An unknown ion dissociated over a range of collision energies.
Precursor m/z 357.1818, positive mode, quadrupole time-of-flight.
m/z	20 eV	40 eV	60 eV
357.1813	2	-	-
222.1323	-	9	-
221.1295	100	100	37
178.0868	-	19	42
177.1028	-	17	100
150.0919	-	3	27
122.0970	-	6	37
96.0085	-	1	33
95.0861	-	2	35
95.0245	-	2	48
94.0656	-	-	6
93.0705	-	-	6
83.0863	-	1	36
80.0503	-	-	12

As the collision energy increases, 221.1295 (C12H17N2O2+) gives way to 177.1028 (C10H13N2O+) as the dominant ion.
{"adduct": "[M+H]+", "fragments": "221.1295 C12H17N2O2+, 178.0868 C10H12NO2+, 177.1028 C10H13N2O+, 150.0919 C9H12NO+, 122.0970 C8H12N+, 96.0085 C4H2NO2+, 95.0861 C7H11+, 95.0245 C4H3N2O+", "formula": "C20H24N2O4", "smiles": "c1oc(C2CCCCC2)nc1C(=O)N1CCOc2cc(OC)ccc2C1"}
